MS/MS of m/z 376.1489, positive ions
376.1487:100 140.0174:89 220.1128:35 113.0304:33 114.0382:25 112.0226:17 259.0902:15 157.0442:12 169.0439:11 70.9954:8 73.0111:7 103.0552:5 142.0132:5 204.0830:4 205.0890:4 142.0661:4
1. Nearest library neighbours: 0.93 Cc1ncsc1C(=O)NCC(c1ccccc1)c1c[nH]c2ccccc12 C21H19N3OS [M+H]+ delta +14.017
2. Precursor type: [M+H]+
3. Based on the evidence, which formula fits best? C22H21N3OS
4. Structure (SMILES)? Cc1nc(C)c(C(=O)NCC(c2ccccc2)c2c[nH]c3ccccc23)s1
5. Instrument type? Bruker timsTOF Pro 2
6. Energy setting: stepped 20/40/60 eV
7. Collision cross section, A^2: 192.2
